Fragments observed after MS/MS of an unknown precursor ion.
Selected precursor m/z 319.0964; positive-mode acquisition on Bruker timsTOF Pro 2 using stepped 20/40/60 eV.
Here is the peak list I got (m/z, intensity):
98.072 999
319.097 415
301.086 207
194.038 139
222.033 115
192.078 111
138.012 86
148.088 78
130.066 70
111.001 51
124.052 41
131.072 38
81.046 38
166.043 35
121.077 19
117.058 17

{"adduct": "[M+H]+", "neutral_mass": "318.0884", "precursor_ion": "C15H16ClN4O2+", "fragments": "301.086 C15H14ClN4O+; 222.033 C11H9ClNO2+; 194.038 C10H9ClNO+; 192.078 C9H10N3O2+; 148.088 C8H10N3+; 138.012 C7H5ClN+; 130.066 C9H8N+; 98.072 C4H8N3+", "neutral_losses": "H2O (water) to 301.086", "formula": "C15H15ClN4O2", "rdbe": "10", "groups": "amide; lactam; benzene ring; pyrazole; aryl chloride", "smiles": "Cc1cc(NC(=O)C2CCN(c3ccc(Cl)cc3)C2=O)[nH]n1"}
